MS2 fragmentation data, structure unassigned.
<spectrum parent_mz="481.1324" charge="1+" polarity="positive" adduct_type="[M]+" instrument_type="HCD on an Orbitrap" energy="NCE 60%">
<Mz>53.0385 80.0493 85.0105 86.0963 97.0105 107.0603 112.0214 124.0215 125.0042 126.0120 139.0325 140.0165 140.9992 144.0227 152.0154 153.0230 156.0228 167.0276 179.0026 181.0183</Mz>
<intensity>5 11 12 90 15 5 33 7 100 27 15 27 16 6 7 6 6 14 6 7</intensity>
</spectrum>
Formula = C19H25N6O5S2+
Class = Lactams / Beta lactams
Name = cefepime
Smiles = O=C1C(NC(=O)C(=NOC)c2csc(N)n2)C2SCC(C[N+]3(C)CCCC3)=C(C(=O)O)N12
